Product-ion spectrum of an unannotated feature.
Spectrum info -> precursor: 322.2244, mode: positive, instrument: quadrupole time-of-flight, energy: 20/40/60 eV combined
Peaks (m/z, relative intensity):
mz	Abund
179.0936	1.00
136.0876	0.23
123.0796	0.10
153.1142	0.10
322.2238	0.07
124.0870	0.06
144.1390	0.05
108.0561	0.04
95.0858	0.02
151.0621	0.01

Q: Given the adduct [M+H]+, what is the neutral mass? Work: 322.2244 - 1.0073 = 321.2171 Da.
Even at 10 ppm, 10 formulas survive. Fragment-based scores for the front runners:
C13H28FN5O3 -1.5 ppm, 87%
C16H27N5O2 +2.0 ppm, 100%
C14H32N3O3P -3.1 ppm, 73%
C14H26F3N5 +9.6 ppm, 80%
Given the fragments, C16H27N5O2 is the most plausible formula (+2.0 ppm; RDBE 6).
Explained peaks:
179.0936 C8H11N4O+, loss of C8H17NO
153.1142 C7H13N4+, loss of C9H15NO2
144.1390 C8H18NO+, loss of C8H10N4O
136.0876 C7H10N3+, loss of C9H18N2O2
124.0870 C6H10N3+, loss of C10H18N2O2
123.0796 C8H11O+, loss of C8H17N5O
108.0561 C5H6N3+, loss of C11H22N2O2
Proposed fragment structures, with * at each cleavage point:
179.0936 *C(=O)NCCc1nnc2n1CCC2
153.1142 *NCCc1nnc2n1CCC2
144.1390 *NCC1(CCOC)CCC1
136.0876 *CCc1nnc2n1CCC2
What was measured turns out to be C(CNC(=O)NCC1(CCOC)CCC1)c1nnc2n1CCC2, i.e. C16H27N5O2.
